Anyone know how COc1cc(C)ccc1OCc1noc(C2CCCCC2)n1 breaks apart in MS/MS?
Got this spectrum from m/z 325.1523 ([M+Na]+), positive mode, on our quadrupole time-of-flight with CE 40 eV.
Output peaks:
160.0503	100	C8H9NaO2+
145.0290	7
145.0255	6	C7H6NaO2+
136.0529	3	C8H8O2+
175.1111	3
95.0709	2
Collision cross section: 187.2
